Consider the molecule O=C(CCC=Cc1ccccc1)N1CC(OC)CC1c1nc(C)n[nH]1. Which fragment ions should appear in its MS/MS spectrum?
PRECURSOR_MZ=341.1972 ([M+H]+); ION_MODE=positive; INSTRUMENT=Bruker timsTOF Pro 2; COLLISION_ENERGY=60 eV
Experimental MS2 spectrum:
m/z 68.0503 (20) C4H6N+; 74.0608 (4) C3H8NO+; 78.0344 (8) C5H4N+; 84.0563 (100) C3H6N3+; 91.0548 (23) C7H7+; 93.0451 (5) C5H5N2+; 100.0761 (11) C5H10NO+; 110.0717 (22) C5H8N3+; 115.0547 (44) C9H7+; 117.0704 (59) C9H9+; 134.0718 (57) C7H8N3+; 149.0827 (3) C7H9N4+; 151.0986 (2) C7H11N4+.
